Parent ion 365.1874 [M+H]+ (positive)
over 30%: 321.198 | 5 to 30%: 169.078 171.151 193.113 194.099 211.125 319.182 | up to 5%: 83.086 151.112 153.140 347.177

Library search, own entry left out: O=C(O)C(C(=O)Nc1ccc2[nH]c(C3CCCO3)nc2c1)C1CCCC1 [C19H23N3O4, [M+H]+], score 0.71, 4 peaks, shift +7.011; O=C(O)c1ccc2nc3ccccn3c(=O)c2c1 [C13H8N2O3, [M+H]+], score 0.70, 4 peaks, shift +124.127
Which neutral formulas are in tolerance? C19H25FN2O4 (+0.8 ppm), C22H24N2O3 (+3.9 ppm), C17H25ClN6O (+6.3 ppm), C27H24O (-7.1 ppm); 59 CHNOPSFCl formulas within 10 ppm
What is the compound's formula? C19H25FN2O4
What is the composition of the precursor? C19H26FN2O4+
Product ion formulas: 321.198 C18H26FN2O2+; 319.182 C18H24FN2O2+; 211.125 C11H16FN2O+; 194.099 C11H13FNO+; 193.113 C11H14FN2+; 169.078 C8H10FN2O+
Key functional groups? carboxylic acid; amide; benzene ring; aryl fluoride
Structure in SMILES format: CC(=O)Nc1ccc(F)c(NC(=O)C(C)(CC(=O)O)C2CCCCC2)c1
Which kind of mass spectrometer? Bruker timsTOF Pro 2
Which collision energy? 20 eV
Collision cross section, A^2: 193.0
